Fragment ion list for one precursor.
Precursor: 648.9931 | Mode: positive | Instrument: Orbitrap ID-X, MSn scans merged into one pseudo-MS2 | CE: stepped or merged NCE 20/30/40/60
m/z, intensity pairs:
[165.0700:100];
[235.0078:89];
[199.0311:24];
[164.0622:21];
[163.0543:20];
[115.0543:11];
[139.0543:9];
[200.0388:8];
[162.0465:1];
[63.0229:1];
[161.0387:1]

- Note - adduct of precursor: [M]+
- Which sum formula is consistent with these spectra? C31H23Cl6N2O+
- What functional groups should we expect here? benzene ring, imidazole, aryl chloride
- Please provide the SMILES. Clc1ccc(C(c2ccc(Cl)cc2)n2cc[n+](CC(OCc3ccc(Cl)cc3Cl)c3ccc(Cl)cc3Cl)c2)cc1
- What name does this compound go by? Calmidazolium
